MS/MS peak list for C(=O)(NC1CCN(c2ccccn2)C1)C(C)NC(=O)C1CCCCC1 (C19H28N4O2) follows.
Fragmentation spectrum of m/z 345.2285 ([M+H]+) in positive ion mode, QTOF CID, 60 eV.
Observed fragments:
(78.035, 18) (83.086, 70) (107.061, 19) (119.060, 20) (132.069, 23) (145.076, 16) (147.092, 100) (164.119, 25)
CCS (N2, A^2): 184.2
